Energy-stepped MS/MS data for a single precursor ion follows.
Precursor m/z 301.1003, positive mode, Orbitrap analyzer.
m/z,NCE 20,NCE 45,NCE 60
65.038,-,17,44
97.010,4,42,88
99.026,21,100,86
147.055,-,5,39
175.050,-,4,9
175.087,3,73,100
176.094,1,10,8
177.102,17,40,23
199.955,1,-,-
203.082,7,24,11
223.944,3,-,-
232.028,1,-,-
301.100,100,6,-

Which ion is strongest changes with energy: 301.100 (C16H17N2O2S+) at the low end, 175.087 (C10H11N2O+) at the high end.
ADDUCT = [M+H]+
FORMULA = C16H16N2O2S
SMILES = CCN1C(=O)Cc2cc(NC(=O)Cc3cccs3)ccc21
NAME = N-(1-ethyl-2-oxoindolin-5-yl)-2-(thiophen-2-yl)acetamide
